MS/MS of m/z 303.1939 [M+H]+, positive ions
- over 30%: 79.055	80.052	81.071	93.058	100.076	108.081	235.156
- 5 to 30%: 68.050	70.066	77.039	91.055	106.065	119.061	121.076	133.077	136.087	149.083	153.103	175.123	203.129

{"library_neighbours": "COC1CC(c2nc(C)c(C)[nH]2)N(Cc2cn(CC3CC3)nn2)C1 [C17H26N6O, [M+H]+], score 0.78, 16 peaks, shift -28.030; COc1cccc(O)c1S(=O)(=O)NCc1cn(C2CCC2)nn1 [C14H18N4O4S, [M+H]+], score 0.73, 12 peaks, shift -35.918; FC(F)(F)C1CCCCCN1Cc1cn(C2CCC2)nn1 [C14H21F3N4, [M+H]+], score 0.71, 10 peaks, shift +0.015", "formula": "C15H22N6O", "smiles": "COC1CC(c2ncc[nH]2)N(Cc2cn(CC3CC3)nn2)C1", "instrument": "Bruker timsTOF Pro 2", "collision_energy": "40 eV", "ccs": "174.7"}
